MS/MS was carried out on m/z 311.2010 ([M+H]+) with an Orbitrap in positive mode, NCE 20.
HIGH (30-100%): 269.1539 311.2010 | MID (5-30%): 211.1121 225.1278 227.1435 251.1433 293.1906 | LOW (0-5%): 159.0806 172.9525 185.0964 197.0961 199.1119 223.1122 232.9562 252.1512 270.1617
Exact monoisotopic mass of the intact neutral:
310.1933
Give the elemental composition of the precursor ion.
C21H27O2+
Fragment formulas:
293.1906 C21H25O+, 269.1539 C18H21O2+, 251.1433 C18H19O+, 227.1435 C16H19O+, 225.1278 C16H17O+
Give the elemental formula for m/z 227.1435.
C16H19O+
Determine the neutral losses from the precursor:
H2O (water) to 293.1906
Give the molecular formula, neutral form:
C21H26O2
rdbe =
9
Compound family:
Steroids and steroid derivatives / Estrane steroids
Which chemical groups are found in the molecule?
ketone; alcohol; steroid-type tetracycle
Structure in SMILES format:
C=CCC1(O)CCC2C3CCC4=CC(=O)CCC4=C3C=CC21C
Substance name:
Altrenogest
